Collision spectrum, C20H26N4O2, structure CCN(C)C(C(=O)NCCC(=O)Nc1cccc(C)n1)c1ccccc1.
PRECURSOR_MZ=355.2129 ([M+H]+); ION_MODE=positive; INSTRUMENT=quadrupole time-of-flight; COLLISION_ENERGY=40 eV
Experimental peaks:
strong (30-100%) | 148.113 [C10H14N+]
medium (5-30%) | 163.087 [C9H11N2O+]; 145.077 [C9H9N2+]; 120.081 [C8H10N+]; 109.076 [C6H9N2+]
weak (0-5%) | 197.108; 118.065 [C8H8N+]; 146.061 [C9H8NO+]; 92.049 [C6H6N+]
CCS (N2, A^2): 183.7
